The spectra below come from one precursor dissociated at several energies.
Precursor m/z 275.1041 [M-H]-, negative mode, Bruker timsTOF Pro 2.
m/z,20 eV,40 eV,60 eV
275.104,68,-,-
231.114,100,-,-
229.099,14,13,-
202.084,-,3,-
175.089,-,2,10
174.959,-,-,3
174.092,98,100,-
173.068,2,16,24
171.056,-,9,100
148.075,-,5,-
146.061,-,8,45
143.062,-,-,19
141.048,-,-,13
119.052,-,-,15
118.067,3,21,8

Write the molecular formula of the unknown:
C14H16N2O4
Tentative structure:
CCC(=O)N1CCc2cc(C(=O)NCC(=O)O)ccc21
